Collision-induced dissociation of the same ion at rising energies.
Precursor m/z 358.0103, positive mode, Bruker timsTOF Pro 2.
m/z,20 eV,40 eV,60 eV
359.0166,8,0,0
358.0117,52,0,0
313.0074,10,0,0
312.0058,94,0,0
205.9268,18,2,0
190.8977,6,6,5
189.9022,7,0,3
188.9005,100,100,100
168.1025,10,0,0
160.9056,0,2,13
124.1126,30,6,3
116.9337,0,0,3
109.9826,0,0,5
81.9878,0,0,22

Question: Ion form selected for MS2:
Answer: [M+H]+
Question: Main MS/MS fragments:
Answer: 312.0058 C13H15BrNOS+; 205.9268 C5H5BrNOS+; 188.9005 C5H2BrOS+; 168.1025 C9H14NO2+; 160.9056 C4H2BrS+; 124.1126 C8H14N+; 81.9878 C4H2S+
Question: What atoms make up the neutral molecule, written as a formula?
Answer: C14H16BrNO3S
Question: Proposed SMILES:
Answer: O=C(O)C1CC2CCCCC2N1C(=O)c1sccc1Br
